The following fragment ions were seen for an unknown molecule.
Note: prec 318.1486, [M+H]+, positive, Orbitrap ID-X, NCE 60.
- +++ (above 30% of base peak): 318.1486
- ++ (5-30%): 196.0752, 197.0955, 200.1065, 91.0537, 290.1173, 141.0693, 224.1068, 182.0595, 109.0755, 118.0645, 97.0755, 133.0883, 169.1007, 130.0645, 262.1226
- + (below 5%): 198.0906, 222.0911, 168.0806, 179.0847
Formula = C21H19NO2
Smiles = O=c1c(-c2ccccc2)c(O)c2c(n1-c1ccccc1)CCCC2
